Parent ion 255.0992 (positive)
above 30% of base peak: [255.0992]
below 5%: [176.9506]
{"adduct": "[M+Na]+", "formula": "C14H16O3", "instrument": "Orbitrap ID-X", "collision_energy": "NCE 20%"}
